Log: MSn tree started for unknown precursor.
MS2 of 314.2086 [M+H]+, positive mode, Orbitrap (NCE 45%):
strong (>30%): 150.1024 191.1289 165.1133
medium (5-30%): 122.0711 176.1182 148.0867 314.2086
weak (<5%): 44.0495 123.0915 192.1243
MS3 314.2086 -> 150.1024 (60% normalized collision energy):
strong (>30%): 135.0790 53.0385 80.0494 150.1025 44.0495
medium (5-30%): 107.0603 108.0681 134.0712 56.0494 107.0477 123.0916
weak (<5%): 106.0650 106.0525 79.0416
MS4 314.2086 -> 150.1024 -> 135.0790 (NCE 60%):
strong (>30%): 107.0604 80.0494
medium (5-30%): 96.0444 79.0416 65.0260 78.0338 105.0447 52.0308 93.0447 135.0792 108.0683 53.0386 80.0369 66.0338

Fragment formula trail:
C16H24N7+ -(C8H12N4)-> C8H12N3+ -(CH3)-> C7H9N3+
Q: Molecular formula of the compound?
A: C16H23N7
Q: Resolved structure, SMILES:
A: CN(C)c1ccc(N2CCN(c3cc(CC)ncn3)CC2)nn1
